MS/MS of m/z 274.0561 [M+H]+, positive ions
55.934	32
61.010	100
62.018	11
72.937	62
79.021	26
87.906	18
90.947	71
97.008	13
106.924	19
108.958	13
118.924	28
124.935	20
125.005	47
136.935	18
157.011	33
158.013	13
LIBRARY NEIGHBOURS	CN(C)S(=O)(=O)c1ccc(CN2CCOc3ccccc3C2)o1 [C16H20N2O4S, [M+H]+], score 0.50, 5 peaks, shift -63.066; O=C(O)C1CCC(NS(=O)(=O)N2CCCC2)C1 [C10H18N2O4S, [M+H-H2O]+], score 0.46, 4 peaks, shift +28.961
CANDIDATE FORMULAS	C10H11NO8 (+1.3 ppm), C12H8FN5S (+1.4 ppm), C11H15NO3S2 (-1.9 ppm), C11H10ClF2N3O (+2.8 ppm), C9H15ClF2NO2P (-3.2 ppm); 16 CHNOPSFCl formulas within 5 ppm
FORMULA	C11H15NO3S2
INSTRUMENT	Orbitrap ID-X
COLLISION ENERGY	60% (normalized)
